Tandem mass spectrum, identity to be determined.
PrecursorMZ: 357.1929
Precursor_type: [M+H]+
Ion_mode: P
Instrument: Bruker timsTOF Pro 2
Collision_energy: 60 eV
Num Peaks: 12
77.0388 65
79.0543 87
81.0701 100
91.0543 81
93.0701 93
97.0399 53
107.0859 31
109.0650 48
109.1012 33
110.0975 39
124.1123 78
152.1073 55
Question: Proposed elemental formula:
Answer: C19H24N4O3
Question: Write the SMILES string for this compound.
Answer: Cc1noc(COc2ccc(NC(=O)CC3CC4CCC(C3)N4)cc2)n1
